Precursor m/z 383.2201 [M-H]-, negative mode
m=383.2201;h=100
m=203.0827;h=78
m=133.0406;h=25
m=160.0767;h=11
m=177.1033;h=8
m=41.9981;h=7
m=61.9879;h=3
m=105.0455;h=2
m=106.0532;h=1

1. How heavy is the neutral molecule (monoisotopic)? 384.2274
2. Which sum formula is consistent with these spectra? C20H28N6O2
3. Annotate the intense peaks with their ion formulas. 203.0827 C11H11N2O2-; 177.1033 C10H13N2O-; 160.0767 C10H10NO-; 133.0406 C7H5N2O-; 41.9981 CNO-
4. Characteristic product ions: 41.9981 = cyanate
5. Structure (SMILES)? CC(C)C(=O)Nc1ccc(NC(=O)N2CCN(Cc3nccn3C)CC2)cc1
6. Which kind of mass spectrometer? Orbitrap ID-X
7. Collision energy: NCE 20/45/60 merged
